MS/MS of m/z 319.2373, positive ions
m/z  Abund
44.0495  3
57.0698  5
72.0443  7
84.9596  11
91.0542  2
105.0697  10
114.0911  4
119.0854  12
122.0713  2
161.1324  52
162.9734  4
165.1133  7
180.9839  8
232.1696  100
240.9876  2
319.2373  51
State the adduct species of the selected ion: [M+H]+
Which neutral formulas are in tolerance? C14H31ClN6 (+0.5 ppm), C19H30N2O2 (-2.2 ppm), C12H27FN8O (+2.6 ppm), C12H30N8S (-4.4 ppm)
Predicted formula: C19H30N2O2
Formula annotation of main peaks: 232.1696 C15H22NO+, 161.1324 C12H17+, 119.0854 C9H11+, 114.0911 C6H12NO+, 105.0697 C8H9+, 72.0443 C3H6NO+, 57.0698 C4H9+, 44.0495 C2H6N+
SMILES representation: CC(C)Cc1ccc(C(C)C(=O)NCCN2CCOCC2)cc1
MS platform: Orbitrap ID-X
Collision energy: NCE 20/30/60 merged
